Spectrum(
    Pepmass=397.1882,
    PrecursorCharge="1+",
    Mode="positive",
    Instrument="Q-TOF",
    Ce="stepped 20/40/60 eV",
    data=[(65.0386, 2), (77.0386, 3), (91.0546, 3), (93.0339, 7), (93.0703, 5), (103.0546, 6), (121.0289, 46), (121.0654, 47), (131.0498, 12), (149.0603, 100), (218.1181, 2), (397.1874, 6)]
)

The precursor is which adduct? [M+H]+
Based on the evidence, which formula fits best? C21H24N4O4
Identify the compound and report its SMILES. CCCc1nc(-c2noc(C3CCCN3C(=O)c3ccccc3OCC)n2)co1
